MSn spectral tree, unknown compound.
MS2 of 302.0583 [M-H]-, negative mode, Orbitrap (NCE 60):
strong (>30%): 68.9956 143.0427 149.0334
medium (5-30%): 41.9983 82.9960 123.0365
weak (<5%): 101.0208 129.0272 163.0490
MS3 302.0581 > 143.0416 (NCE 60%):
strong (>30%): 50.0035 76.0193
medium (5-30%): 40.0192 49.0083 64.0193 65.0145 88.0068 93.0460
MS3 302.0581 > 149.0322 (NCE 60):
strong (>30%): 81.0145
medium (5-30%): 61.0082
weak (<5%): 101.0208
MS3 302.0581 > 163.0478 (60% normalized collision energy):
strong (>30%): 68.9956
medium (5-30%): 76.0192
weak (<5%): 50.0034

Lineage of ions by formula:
C12H11F3N3OS- -(C6H6FNOS)-> C6H5F2N2-
C12H11F3N3OS- -(C7H7NOS)-> C5H4F3N2-
C12H11F3N3OS- -(C6H5NOS)-> C6H6F3N2-
1. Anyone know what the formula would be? C12H12F3N3OS
2. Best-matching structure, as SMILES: Cc1cc(C(F)(F)F)nn1CC(=O)NCc1cccs1
